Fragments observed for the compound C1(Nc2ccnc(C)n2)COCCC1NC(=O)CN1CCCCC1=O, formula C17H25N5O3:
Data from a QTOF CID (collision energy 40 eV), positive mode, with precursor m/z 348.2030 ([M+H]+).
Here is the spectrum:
strong (>30%): 112.077 [C6H10NO+] 84.081 [C5H10N+]
medium (5-30%): 209.141 [C10H17N4O+] 192.115 [C10H14N3O+] 140.072 [C7H10NO2+] 330.193 [C17H24N5O2+] 348.204 [C17H26N5O3+] 110.072 [C5H8N3+]
weak (<5%): 162.103 [C9H12N3+] 83.050 [C5H7O+] 122.072 [C6H8N3+] 174.104 [C10H12N3+] 164.083 [C8H10N3O+] 168.114 [C8H14N3O+]
